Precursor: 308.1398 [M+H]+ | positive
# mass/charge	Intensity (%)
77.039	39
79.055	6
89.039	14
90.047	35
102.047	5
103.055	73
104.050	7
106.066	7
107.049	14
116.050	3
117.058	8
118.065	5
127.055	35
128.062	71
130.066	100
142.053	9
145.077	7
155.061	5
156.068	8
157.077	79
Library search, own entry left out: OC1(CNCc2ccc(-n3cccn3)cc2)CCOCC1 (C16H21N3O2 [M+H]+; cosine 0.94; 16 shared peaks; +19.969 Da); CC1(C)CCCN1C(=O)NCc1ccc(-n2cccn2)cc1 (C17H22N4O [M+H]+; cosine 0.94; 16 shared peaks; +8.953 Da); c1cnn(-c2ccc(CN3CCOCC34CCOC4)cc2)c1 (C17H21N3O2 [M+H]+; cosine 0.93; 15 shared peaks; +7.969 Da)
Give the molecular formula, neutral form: C18H17N3O2
Which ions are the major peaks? 157.077 C10H9N2+, 130.066 C9H8N+, 103.055 C8H7+
List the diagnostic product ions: 77.039 = phenyl
What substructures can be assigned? amide; phenol; benzene ring; pyrazole
Canonical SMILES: O=C(Cc1ccccc1O)NCc1ccc(-n2cccn2)cc1
MS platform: Bruker timsTOF Pro 2
CE: 60 eV
Collision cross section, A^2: 162.9
